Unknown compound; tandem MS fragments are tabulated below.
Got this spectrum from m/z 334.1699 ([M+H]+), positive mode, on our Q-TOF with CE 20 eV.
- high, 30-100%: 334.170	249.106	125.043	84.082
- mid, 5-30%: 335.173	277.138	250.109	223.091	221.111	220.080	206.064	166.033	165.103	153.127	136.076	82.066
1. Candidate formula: C16H23N5OS
2. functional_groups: amide; secondary amine; piperidine; thiophene
3. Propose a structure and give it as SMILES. CCC(NC(=O)c1nnn(C2CCNCC2)c1C)c1cccs1
